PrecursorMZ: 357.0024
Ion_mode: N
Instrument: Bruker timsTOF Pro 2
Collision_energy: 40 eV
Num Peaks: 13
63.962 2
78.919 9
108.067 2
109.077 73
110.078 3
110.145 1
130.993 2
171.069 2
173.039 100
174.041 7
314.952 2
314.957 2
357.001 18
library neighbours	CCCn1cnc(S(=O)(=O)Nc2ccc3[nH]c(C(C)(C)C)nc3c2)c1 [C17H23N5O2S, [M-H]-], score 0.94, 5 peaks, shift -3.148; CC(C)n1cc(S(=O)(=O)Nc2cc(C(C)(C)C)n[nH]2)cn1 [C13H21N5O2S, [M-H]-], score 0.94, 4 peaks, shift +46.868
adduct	[M-H]-
formula	C12H15BrN4O2S
smiles	c1(Br)cnc(NS(=O)(=O)c2cn(C(C)C)cn2)c(C)c1
name	N-(5-bromo-3-methylpyridin-2-yl)-1-(propan-2-yl)-1H-imidazole-4-sulfonamide
